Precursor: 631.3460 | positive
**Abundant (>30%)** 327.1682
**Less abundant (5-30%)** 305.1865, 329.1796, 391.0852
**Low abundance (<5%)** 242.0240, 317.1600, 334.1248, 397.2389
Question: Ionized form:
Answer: [2M+Na]+
Question: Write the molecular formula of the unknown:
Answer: C17H24N2O3
Question: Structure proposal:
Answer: CC(NC(=O)CCOc1ccccc1)C(=O)NC1CCCC1
Question: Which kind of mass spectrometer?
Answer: Bruker timsTOF Pro 2
Question: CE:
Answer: stepped 20/40/60 eV
Question: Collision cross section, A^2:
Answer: 276.0
